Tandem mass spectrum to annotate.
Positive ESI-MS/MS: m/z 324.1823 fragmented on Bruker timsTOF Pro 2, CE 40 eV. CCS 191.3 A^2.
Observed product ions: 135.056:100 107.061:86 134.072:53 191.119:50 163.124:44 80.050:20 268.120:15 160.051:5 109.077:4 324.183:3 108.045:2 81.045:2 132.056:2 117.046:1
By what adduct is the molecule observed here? [M+H]+. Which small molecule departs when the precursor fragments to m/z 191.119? C7H7N3. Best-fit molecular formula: C18H21N5O. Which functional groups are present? amide, benzene ring, pyrazole. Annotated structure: CC(C)Cn1ncc(C(=O)Nc2cccc3cn[nH]c23)c1C1CC1.
